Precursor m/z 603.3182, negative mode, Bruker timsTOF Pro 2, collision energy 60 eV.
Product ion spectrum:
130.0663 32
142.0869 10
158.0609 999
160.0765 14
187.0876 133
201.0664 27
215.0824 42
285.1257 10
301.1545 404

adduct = [2M-H]-
neutral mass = 302.1630
formula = C17H22N2O3
smiles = Cc1c(C(=O)NCC(C)(O)C(C)C)c2ccccc2[nH]c1=O
